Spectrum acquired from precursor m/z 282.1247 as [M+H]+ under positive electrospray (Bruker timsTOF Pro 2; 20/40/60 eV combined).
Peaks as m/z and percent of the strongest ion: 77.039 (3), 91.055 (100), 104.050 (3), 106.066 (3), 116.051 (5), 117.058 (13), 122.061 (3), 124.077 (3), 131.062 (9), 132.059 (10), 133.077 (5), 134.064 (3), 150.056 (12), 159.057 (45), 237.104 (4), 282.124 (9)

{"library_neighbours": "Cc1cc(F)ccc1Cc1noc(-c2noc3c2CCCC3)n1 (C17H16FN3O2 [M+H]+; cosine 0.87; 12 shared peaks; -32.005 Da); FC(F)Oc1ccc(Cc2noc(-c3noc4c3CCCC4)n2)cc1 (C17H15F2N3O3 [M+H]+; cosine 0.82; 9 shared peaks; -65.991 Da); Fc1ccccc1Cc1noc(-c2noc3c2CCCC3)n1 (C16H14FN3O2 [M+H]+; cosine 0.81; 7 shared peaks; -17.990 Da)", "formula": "C16H15N3O2", "diagnostic_ions": "91.055 = benzyl/tropylium, 77.039 = phenyl", "smiles": "c1ccc(Cc2noc(-c3noc4c3CCCC4)n2)cc1"}
